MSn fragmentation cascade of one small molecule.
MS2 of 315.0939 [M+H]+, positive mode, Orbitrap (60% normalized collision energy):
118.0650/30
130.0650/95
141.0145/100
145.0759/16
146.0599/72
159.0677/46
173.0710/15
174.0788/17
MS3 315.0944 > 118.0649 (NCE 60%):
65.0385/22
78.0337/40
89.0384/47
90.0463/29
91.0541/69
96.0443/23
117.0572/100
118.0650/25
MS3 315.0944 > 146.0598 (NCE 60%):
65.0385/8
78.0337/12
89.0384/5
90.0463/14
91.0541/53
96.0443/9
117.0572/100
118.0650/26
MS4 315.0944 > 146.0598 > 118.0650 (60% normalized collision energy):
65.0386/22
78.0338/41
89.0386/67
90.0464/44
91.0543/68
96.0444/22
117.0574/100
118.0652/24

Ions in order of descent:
C17H13F2N2O2+ -(C9H5F2NO2)-> C8H8N+
C17H13F2N2O2+ -(C8H5F2NO)-> C9H8NO+ -(CO)-> C8H8N+
Formula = C17H12F2N2O2
Smiles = O=C(NCc1ccnc(-c2ccco2)c1)c1c(F)cccc1F
Name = 2,6-difluoro-N-{[2-(furan-2-yl)pyridin-4-yl]methyl}benzamide
